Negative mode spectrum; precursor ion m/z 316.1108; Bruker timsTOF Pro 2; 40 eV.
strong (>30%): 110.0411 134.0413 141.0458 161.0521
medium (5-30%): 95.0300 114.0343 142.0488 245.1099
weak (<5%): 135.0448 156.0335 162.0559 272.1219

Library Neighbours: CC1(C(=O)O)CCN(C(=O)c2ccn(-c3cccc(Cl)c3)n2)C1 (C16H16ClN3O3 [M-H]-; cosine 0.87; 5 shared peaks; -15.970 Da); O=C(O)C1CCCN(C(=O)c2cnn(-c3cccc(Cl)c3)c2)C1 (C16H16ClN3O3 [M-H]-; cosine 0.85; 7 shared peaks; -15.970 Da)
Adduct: [M-H]-
Formula: C16H16FN3O3
Fragments: 272.1219 C15H15FN3O-, 161.0521 C9H6FN2-, 141.0458 C9H5N2-, 95.0300 C6H4F-
Smiles: O=C(O)CC1CCCN1C(=O)c1cnn(-c2ccccc2F)c1
